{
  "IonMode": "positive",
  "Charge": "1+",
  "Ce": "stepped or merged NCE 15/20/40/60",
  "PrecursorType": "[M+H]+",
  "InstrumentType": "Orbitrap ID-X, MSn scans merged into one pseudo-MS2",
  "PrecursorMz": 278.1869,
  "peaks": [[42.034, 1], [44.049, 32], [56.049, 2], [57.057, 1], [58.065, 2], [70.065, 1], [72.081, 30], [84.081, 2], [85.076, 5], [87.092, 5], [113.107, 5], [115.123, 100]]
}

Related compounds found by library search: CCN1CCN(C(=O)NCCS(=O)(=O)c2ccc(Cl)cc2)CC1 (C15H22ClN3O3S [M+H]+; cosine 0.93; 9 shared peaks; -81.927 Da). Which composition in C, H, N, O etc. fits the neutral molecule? C15H23N3O2. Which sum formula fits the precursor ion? C15H24N3O2+. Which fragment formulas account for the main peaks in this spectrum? 115.123 C6H15N2+, 113.107 C6H13N2+, 87.092 C4H11N2+, 85.076 C4H9N2+, 72.081 C4H10N+, 44.049 C2H6N+. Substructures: phenol; tertiary amine; urea; benzene ring; piperazine. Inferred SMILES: CCN1CCN(C(=O)NCCc2ccc(O)cc2)CC1.
